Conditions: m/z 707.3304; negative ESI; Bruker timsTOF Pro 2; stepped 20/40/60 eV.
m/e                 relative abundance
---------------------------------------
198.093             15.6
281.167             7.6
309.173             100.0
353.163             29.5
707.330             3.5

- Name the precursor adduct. [2M-H]-
- Candidate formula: C19H22N4O3
- State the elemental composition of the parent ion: C38H43N8O6-
- Which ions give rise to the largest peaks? 353.163 C19H21N4O3-; 309.173 C18H21N4O-; 198.093 C13H12NO-
- Inferred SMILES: Cc1cccc(C2CC2C(=O)N2CCCC(n3cc(C(=O)O)nn3)C2)c1
